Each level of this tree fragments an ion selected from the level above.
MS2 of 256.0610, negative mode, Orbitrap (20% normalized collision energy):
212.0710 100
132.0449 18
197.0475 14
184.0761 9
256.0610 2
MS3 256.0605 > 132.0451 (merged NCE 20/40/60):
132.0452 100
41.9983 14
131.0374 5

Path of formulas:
C14H10NO4- -(C6H4O3)-> C8H6NO-
Adduct: [M-H]-
Formula: C14H11NO4
Smiles: O=C(O)c1occc1CN1C(=O)Cc2ccccc21
